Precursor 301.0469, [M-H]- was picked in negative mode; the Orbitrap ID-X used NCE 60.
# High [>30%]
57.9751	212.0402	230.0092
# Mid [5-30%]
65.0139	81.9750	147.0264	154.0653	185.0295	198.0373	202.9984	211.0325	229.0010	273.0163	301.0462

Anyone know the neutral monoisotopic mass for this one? 302.0548. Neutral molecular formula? C15H14N2OS2. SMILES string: CCn1c(=S)[nH]c2scc(-c3ccc(C)cc3)c2c1=O.
